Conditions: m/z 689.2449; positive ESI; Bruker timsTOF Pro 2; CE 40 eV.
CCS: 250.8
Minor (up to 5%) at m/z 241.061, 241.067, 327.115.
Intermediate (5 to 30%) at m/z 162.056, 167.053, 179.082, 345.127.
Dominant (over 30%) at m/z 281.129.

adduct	[2M+H]+
formula	C18H20N2O3S
fragments	281.129 C17H17N2O2+, 179.082 C9H11N2O2+, 162.056 C9H8NO2+
smiles	CNC(=O)c1cccc(C(=O)NC(CS(C)=O)c2ccccc2)c1
name	N1-(2-methanesulfinyl-1-phenylethyl)-N3-methylbenzene-1,3-dicarboxamide
